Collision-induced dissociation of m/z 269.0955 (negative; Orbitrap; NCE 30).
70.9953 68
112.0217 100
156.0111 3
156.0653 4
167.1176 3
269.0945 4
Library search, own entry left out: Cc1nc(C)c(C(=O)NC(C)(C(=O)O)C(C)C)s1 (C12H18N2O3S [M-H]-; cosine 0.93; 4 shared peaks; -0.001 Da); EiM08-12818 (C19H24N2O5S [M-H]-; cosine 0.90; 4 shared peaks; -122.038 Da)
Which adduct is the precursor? [M-H]-
Formula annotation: C12H18N2O3S
Parent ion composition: C12H17N2O3S-
Structure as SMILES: CCC(C)C(NC(=O)c1sc(C)nc1C)C(=O)O
